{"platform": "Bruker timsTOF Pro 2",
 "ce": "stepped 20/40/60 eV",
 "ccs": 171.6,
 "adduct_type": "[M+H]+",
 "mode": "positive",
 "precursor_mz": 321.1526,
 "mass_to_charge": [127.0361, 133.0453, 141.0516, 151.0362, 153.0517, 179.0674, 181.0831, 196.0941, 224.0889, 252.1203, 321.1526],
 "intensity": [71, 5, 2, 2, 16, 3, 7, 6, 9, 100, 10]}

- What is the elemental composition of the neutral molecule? C16H18F2N4O
- Substructure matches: amide; benzene ring; piperidine; aryl fluoride
- Structure, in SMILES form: O=C(CCn1ccnn1)N1CCCC(c2cc(F)ccc2F)C1
